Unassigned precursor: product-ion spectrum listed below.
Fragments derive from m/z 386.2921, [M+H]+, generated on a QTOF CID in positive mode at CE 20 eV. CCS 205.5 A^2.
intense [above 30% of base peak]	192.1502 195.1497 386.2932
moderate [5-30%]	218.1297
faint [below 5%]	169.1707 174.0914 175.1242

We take [M+H]+, so the intact neutral weighs 386.2921 - 1.0073 = 385.2848 Da.
Formula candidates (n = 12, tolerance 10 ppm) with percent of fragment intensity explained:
C19H36FN5O2 -1.2 ppm, 87%
C22H35N5O +1.7 ppm, 100%
C20H40N3O2P -2.6 ppm, 87%
Looks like C22H35N5O is the answer: fragments fit, +1.7 ppm, RDBE 8.
Key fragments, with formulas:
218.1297 C12H16N3O+, loss of C10H20N2
195.1497 C11H19N2O+, loss of C11H17N3
192.1502 C11H18N3+, loss of C11H18N2O
169.1707 C10H21N2+, loss of C12H15N3O
Result: 1-(1-cyclopentylpiperidin-4-yl)-3-[1-(5-methylpyridin-2-yl)piperidin-4-yl]urea | C22H35N5O | Cc1ccc(N2CCC(NC(=O)NC3CCN(C4CCCC4)CC3)CC2)nc1
